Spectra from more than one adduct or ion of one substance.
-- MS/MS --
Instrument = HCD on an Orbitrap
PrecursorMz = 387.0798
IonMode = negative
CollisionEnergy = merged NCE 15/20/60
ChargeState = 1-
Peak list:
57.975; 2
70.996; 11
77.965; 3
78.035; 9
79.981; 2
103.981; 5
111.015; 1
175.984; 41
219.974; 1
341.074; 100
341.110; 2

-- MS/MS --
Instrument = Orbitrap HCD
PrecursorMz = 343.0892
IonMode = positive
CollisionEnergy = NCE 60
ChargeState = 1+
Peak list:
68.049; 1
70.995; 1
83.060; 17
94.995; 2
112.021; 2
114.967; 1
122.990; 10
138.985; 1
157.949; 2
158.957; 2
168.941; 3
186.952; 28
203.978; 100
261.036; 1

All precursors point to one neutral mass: 342.0816 from 387.0798 as [M+HCOO]-; 342.0819 from 343.0892 as [M+H]+.
Predicted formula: C13H18N4O3S2. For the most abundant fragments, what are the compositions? from the [M+HCOO]- precursor, 341.074 C13H17N4O3S2-, 175.984 C5H6NO2S2-, 78.035 C5H4N-. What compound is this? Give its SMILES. Cc1cc(S(N)(=O)=O)sc1C(=O)NCCCn1ccnc1C.
